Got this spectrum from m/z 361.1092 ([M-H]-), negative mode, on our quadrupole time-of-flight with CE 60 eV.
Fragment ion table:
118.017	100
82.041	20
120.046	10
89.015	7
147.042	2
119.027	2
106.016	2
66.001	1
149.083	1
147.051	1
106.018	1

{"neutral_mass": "362.1161", "precursor_ion": "C15H17N6O3S-", "fragments": "89.015 C5HN2-; 82.041 C3H4N3-", "formula": "C15H18N6O3S", "rdbe": "10", "groups": "sulfonamide; pyridine", "smiles": "CCc1noc2ncc(S(=O)(=O)NC3CCCn4nc(C)nc43)cc12", "name": "3-ethyl-N-{2-methyl-5H,6H,7H,8H-[1,2,4]triazolo[1,5-a]pyridin-8-yl}-[1,2]oxazolo[5,4-b]pyridine-5-sulfonamide"}
